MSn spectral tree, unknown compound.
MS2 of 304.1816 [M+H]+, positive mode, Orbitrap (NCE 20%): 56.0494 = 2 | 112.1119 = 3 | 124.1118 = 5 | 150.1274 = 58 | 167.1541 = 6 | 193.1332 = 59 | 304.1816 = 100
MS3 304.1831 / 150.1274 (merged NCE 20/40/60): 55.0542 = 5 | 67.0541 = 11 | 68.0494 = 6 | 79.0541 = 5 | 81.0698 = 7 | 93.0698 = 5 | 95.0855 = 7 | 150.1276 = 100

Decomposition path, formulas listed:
C17H23FN3O+, minus C7H7FN2O gives C10H16N+
So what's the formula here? C17H22FN3O. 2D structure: O=C(Nc1ccccc1F)N1CC(N2CC3CCCC3C2)C1.
